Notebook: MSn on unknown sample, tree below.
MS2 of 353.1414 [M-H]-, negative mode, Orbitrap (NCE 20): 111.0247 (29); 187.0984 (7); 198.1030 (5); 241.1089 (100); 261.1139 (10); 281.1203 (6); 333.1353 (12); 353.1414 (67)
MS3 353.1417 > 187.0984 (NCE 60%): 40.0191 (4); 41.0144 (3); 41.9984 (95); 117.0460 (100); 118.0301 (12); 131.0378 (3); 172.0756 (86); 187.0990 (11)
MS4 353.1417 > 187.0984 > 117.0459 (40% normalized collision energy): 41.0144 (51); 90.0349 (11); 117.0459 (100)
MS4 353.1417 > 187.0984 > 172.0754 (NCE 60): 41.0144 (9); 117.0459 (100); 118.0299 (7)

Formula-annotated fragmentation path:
C19H18FN4O2- -(C9H7FO2)-> C10H11N4- -(CH3)-> C9H8N4-
Q: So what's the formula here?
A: C19H19FN4O2
Q: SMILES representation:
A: CCc1nc(-c2ccccc2NC(=O)C(C)Oc2ccccc2F)n[nH]1
Q: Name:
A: N-[2-(3-ethyl-1H-1,2,4-triazol-5-yl)phenyl]-2-(2-fluorophenoxy)propanamide
